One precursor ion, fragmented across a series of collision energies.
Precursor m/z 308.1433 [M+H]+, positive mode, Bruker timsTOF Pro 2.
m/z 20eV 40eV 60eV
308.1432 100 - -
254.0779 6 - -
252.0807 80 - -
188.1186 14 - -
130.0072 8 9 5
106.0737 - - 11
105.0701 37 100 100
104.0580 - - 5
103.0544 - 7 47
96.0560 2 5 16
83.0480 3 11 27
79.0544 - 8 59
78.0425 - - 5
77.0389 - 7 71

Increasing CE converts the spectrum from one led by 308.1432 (C15H22N3O2S+) to one led by 105.0701 (C8H9+).
Fragments	252.0807 C11H14N3O2S+, 105.0701 C8H9+, 103.0544 C8H7+, 96.0560 C4H6N3+, 79.0544 C6H7+, 77.0389 C6H5+
Formula	C15H21N3O2S
Smiles	CC(C)Cn1nccc1NS(=O)(=O)CCc1ccccc1
